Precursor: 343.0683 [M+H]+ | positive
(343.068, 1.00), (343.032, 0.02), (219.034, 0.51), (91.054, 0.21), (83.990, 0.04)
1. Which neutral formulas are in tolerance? C16H14N4OS2 (+0.4 ppm), C11H19Cl2F3O4 (-0.7 ppm), C13H12F2N4O3S (+3.5 ppm); 63 CHNOPSFCl formulas within 5 ppm
2. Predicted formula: C16H14N4OS2
3. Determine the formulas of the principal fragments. 219.034 C9H7N4OS+, 91.054 C7H7+
4. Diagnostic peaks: 91.054 = benzyl/tropylium
5. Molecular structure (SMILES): Cc1occc1-c1nn2c(CSCc3ccccc3)nnc2s1
6. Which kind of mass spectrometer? Orbitrap ID-X
7. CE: NCE 20%
